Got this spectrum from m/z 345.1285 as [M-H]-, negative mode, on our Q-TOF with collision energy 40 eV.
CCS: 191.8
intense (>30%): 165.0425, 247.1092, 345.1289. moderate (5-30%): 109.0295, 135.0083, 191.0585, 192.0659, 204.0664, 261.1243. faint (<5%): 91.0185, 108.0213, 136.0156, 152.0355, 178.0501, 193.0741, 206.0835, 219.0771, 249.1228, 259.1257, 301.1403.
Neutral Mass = 346.1351
Formula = C18H22N2O3S
Groups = amide, phenol, tertiary amine, benzene ring, piperidine, thiophene
Smiles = O=C(NCC1CCN(Cc2cccs2)CC1)c1ccc(O)cc1O
